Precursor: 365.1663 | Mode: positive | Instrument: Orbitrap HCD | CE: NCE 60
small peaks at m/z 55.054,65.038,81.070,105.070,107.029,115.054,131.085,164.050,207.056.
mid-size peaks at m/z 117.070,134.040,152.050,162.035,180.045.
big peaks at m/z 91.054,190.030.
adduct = [M+H]+
candidate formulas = C22H21FN2O2 (+0.9 ppm), C20H26FO3P (-3.7 ppm), C21H26ClFO2 (-4.2 ppm), C17H21F5N2O (+4.4 ppm); 38 CHNOPSFCl formulas within 5 ppm
formula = C22H21FN2O2
diagnostic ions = 91.054 = benzyl/tropylium
smiles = CC1C(Cc2ccccc2)CCN1C(=O)c1cc(F)c2[nH]c(=O)ccc2c1
